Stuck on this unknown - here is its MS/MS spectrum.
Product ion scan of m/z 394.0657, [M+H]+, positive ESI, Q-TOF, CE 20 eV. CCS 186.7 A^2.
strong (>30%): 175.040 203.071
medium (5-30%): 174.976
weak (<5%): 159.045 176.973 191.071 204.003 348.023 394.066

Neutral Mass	393.0579
Precursor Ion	C19H15ClF2NO4+
Fragments	174.976 C7H2ClF2O+
Formula	C19H14ClF2NO4
Rdbe	12
Groups	ester; amide; benzene ring; furan; aryl fluoride; aryl chloride
Smiles	CCOC(=O)c1oc2ccccc2c1CNC(=O)c1cc(F)c(F)cc1Cl
